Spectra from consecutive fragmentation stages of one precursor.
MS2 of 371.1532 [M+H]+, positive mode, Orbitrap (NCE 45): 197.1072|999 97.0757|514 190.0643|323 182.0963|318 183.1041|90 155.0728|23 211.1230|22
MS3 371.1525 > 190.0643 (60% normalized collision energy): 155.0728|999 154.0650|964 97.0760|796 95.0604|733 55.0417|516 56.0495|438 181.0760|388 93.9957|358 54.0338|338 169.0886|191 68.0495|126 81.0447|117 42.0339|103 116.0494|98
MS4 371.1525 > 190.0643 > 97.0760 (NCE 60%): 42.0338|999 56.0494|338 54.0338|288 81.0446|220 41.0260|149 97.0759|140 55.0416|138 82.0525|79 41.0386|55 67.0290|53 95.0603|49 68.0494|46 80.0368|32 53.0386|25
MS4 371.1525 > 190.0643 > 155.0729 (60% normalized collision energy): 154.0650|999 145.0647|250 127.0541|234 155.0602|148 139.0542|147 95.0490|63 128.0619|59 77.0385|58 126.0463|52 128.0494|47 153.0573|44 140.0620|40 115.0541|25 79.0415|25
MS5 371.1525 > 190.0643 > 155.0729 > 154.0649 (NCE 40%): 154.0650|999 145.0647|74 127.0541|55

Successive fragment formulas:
C19H23N4O2S+ -(C13H11N)-> C6H12N3O2S+ -(CH3NO2S)-> C5H9N2+
formula	C19H22N4O2S
smiles	c1c(-c2ccncc2)cccc1C(C)N(C)S(=O)(=O)c1c(C)cnn1C
